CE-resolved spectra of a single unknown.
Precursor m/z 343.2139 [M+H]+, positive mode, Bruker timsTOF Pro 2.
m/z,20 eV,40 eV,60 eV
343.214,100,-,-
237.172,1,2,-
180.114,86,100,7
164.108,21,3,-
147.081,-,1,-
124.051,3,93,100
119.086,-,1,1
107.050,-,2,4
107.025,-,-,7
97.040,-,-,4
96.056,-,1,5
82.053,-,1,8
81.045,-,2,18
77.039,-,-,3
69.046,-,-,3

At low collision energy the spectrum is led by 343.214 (C19H27N4O2+); at high energy, 124.051 (C5H6N3O+) takes over.
What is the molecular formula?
C19H26N4O2
Structure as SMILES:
C(CC)Cn1ncc(NC(=O)N2Cc3ccccc3OCC2C)c1C
